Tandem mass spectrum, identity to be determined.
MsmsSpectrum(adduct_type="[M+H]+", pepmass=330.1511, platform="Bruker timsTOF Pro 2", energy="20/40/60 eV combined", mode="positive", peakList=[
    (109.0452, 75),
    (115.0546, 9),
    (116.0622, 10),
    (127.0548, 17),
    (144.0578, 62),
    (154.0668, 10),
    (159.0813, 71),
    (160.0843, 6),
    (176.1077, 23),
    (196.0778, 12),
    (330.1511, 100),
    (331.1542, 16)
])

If [M+H]+ is correct, the neutral compound is 330.1511 - 1.0073 = 329.1438 Da.
Formula: C19H20FNO3, +3.3 ppm, RDBE 10 (one of 43 candidates at 10 ppm).
What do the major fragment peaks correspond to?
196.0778 C10H11FNO2+, loss of C9H10O
154.0668 C8H9FNO+, loss of C11H12O2
127.0548 C10H7+, loss of C9H14FNO3
116.0622 C9H8+, loss of C10H13FNO3
109.0452 C7H6F+, loss of C12H15NO3; fluorobenzyl
Formula C19H20FNO3 - structure COc1cccc(C2CC(O)CN2C(=O)Cc2ccccc2F)c1.
